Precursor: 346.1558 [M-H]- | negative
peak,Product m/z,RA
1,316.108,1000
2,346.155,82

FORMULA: C21H21N3O2
SMILES: CCOc1ccc(C(=O)Nc2cccc(-c3cnc4n3CCC4)c2)cc1
INSTRUMENT: Orbitrap ID-X
COLLISION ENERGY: NCE 45
